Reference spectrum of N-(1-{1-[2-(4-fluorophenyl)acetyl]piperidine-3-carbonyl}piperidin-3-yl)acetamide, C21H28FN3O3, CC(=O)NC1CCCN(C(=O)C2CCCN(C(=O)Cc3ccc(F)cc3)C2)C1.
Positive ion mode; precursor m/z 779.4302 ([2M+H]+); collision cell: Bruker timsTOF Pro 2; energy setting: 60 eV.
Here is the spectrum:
s (>30%)	248.1087 [C14H15FNO2+], 254.1877, 348.2085 [C19H27FN3O2+], 390.2192 [C21H29FN3O3+]
m (5-30%)	84.0811 [C5H10N+], 112.0770 [C6H10NO+], 143.1185 [C7H15N2O+], 331.1816 [C19H24FN2O2+]
w (<5%)	113.0778, 126.0899 [C7H12NO+]
